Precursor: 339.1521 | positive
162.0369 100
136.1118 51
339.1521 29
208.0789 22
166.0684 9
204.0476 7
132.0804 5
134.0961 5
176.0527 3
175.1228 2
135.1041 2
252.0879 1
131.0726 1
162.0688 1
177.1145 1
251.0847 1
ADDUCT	[M+H]+
NEUTRAL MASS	338.1453
FORMULA	C20H22N2OS
PRECURSOR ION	C20H23N2OS+
SMILES	Cc1cc(C)c(NC(=O)CSc2cn(C)c3ccccc23)c(C)c1
INSTRUMENT	Orbitrap ID-X
COLLISION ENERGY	NCE 20%
